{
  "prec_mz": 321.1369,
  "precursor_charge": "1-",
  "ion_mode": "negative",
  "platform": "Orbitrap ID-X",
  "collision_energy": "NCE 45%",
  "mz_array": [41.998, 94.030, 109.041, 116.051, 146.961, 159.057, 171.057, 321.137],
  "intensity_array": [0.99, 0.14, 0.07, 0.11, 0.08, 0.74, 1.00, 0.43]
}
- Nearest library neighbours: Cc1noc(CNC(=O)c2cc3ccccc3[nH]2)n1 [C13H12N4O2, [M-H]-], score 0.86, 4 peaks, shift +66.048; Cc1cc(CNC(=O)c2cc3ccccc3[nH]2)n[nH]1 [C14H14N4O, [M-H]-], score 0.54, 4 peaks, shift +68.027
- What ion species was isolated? [M-H]-
- what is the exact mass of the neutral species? 322.1430
- Based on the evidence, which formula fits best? C18H18N4O2
- Which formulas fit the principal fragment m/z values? 171.057 C10H7N2O-; 159.057 C9H7N2O-; 116.051 C8H6N-; 109.041 C5H5N2O-; 94.030 C5H4NO-; 41.998 CNO-
- SMILES: Cc1ccc(=O)n(CC2CN(C(=O)c3ccc4cc[nH]c4c3)C2)n1
